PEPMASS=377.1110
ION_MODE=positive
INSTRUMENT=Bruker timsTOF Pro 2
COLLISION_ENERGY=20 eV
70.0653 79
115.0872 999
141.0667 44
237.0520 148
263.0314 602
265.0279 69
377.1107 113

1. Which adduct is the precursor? [M+H]+
2. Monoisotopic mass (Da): 376.1028
3. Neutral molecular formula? C17H20N4O2S2
4. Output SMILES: Cc1csc(Sc2ccc(NC(=O)NC3CCCNC3=O)c(C)c2)n1
